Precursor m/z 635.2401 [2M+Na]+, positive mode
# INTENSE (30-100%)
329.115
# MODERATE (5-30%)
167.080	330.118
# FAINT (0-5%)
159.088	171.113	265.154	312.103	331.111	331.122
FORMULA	C12H22N2O5S
NAME	rac-4-{[(1R,2R)-1-(methoxymethyl)-2-methylcyclopropyl]sulfonyl}-N-methylmorpholine-2-carboxamide
SMILES	CNC(=O)C1CN(S(=O)(=O)C2(COC)CC2C)CCO1
INSTRUMENT	Bruker timsTOF Pro 2
COLLISION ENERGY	60 eV
CCS	234.5
